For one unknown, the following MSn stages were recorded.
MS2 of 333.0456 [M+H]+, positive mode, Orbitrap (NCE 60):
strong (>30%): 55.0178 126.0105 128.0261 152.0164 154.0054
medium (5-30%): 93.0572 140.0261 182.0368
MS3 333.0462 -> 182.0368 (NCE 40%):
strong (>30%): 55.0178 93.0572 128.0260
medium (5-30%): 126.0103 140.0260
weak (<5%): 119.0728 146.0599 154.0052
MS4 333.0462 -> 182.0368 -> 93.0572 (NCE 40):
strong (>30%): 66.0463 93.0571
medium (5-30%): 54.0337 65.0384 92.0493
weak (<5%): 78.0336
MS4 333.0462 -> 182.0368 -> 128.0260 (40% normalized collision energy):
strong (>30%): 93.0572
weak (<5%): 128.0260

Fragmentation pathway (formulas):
C16H14ClN2O2S+ -(C7H5NOS)-> C9H9ClNO+ -(C3H2ClO)-> C6H7N+
C16H14ClN2O2S+ -(C7H5NOS)-> C9H9ClNO+ -(C3H2O)-> C6H7ClN+
formula: C16H13ClN2O2S
smiles: O=C(CCSc1nc2ccccc2o1)Nc1ccccc1Cl
